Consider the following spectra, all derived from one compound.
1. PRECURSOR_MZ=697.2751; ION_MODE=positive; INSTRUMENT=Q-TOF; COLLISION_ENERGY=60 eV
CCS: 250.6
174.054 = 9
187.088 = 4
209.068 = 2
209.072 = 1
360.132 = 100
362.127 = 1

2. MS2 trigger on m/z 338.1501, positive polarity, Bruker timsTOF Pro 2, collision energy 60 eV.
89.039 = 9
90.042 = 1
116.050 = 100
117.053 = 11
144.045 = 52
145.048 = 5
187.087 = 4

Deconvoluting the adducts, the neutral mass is 337.1429 from 697.2751 as [2M+Na]+, 337.1428 from 338.1501 as [M+H]+.
{"formula": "C19H19N3O3", "fragments": "from the [M+H]+ precursor, 187.087 C11H11N2O+; 144.045 C9H6NO+; 116.050 C8H6N+; 89.039 C7H5+", "smiles": "CC(=O)Nc1cccc(OCCNC(=O)c2ccc3cc[nH]c3c2)c1", "name": "N-[2-(3-acetamidophenoxy)ethyl]-1H-indole-6-carboxamide"}
